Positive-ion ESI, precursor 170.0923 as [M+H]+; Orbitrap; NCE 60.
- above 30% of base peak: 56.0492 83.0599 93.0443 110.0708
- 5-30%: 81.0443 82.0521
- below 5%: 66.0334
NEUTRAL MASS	169.0851
PRECURSOR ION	C7H12N3O2+
FRAGMENTS	110.0708 C5H8N3+; 93.0443 C5H5N2+; 83.0599 C4H7N2+; 81.0443 C4H5N2+; 56.0492 C3H6N+
FORMULA	C7H11N3O2
NAME	Histidine methyl ester
SMILES	c1(CC(N)C(=O)OC)cnc[nH]1
